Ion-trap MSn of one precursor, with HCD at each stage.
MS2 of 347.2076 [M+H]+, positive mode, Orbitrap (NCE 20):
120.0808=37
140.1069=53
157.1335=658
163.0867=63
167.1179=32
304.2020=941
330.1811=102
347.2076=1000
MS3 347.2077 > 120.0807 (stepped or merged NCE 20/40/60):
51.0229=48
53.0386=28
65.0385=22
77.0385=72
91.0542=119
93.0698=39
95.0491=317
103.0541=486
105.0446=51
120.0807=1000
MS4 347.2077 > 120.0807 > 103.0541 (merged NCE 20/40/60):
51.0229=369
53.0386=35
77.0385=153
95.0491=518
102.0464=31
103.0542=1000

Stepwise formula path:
C18H27N4O3+ -(C10H17N3O3)-> C8H10N+ -(H3N)-> C8H7+
{"formula": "C18H26N4O3", "smiles": "NC(=O)NC(Cc1ccccc1)C(=O)NCC1CN2CCCC2CO1"}
